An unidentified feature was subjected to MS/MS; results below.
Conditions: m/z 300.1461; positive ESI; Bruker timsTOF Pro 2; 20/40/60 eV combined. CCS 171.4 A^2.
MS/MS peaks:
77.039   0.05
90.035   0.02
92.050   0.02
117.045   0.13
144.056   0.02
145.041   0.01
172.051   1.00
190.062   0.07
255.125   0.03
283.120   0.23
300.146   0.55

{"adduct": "[M+H]+", "neutral_mass": "299.1382", "precursor_ion": "C15H18N5O2+", "fragments": "283.120 C15H15N4O2+; 190.062 C9H8N3O2+; 172.051 C9H6N3O+; 117.045 C7H5N2+; 77.039 C6H5+", "neutral_losses": "H3N (ammonia) to 283.120", "diagnostic_ions": "77.039 = phenyl", "formula": "C15H17N5O2", "rdbe": "10", "groups": "amide; benzene ring; pyrrolidine", "smiles": "CC1CN(C(=O)c2ncn(-c3ccccc3)n2)CC1C(N)=O"}
